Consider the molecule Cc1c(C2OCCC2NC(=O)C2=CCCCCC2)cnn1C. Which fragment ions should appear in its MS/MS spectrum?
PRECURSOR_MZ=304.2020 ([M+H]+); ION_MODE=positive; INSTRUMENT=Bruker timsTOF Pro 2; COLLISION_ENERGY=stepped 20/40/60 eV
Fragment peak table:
INTENSE, over 30%: 95.0862 [C7H11+], 123.0813 [C8H11O+], 164.1189 [C9H14N3+], 208.1336 [C12H18NO2+]. MODERATE, 5 to 30%: 67.0546 [C5H7+], 93.0705 [C7H9+], 109.0766 [C6H9N2+], 182.1295 [C9H16N3O+], 304.2021 [C17H26N3O2+]. FAINT, up to 5%: 65.0390 [C5H5+], 77.0390 [C6H5+], 91.0546 [C7H7+], 97.0766 [C5H9N2+], 147.0918 [C9H11N2+], 165.1028 [C9H13N2O+], 286.1910 [C17H24N3O+].
